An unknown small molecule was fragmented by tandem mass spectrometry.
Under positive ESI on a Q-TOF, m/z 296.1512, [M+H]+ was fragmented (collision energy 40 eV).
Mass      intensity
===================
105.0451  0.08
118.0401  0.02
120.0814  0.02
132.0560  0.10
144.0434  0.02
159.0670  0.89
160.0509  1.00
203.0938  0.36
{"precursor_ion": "C16H18N5O+", "formula": "C16H17N5O", "groups": "amide; aniline nitrogen; benzene ring; pyrazole; pyrimidine", "smiles": "Cc1nn2cccnc2c1C(=O)NCCNc1ccccc1"}
